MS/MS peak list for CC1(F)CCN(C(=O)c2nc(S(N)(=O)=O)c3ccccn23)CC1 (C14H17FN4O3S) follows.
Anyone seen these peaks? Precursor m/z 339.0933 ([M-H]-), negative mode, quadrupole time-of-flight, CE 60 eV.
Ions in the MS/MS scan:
strong (>30%): 77.966 [NO2S-] 117.046 [C7H5N2-]
medium (5-30%): 78.974 [HNO2S-] 103.031 146.036
weak (<5%): 79.981 [H2NO2S-] 92.051 121.040
CCS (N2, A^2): 181.6
